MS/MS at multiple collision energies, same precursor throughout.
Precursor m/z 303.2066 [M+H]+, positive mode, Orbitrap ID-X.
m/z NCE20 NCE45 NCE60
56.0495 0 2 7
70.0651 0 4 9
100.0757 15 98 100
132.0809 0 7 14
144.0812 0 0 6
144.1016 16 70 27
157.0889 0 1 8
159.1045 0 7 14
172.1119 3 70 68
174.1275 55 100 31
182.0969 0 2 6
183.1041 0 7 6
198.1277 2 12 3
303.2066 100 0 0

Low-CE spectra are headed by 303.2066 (C18H27N2O2+); high-CE spectra are headed by 100.0757 (C5H10NO+).
- Major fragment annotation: 198.1277 C14H16N+, 174.1275 C12H16N+, 172.1119 C12H14N+, 159.1045 C11H13N+, 144.1016 C7H14NO2+, 100.0757 C5H10NO+
- Which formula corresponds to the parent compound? C18H26N2O2
- Write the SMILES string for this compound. C1CN(CC(O)Cn2c(C)c(C)c3cc(C)ccc32)CCO1
